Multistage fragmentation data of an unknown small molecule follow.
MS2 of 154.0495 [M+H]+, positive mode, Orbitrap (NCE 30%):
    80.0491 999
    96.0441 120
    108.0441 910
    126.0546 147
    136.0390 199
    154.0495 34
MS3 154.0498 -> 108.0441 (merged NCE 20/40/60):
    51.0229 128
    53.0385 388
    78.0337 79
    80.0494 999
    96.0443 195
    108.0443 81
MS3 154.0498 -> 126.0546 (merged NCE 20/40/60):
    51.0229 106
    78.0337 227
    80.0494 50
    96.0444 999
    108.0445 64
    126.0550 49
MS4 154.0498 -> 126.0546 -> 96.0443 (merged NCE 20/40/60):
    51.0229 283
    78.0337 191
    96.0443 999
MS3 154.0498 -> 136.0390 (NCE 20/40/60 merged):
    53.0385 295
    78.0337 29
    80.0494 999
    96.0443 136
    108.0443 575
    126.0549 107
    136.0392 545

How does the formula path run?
C7H8NO3+ -(CH2O2)-> C6H6NO+
C7H8NO3+ -(CO)-> C6H8NO2+ -(CH2O)-> C5H6NO+
C7H8NO3+ -(H2O)-> C7H6NO2+
FORMULA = C7H7NO3
SMILES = O=C(O)Cn1ccccc1=O
